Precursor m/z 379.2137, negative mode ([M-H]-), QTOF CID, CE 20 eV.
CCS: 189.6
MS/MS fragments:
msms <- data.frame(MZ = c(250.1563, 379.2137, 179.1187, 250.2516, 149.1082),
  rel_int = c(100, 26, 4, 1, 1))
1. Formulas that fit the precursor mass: C22H28N4O2 (-0.7 ppm), C15H28N10S (-2.5 ppm), C17H28N6O4 (+9.9 ppm); 42 CHNOPSFCl formulas within 10 ppm
2. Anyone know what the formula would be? C22H28N4O2
3. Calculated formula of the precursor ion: C22H27N4O2-
4. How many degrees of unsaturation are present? 11
5. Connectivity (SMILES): CCN(Cc1ccc2[nH]ccc2c1)C(=O)C1CCOC1c1cnn(C(C)C)c1
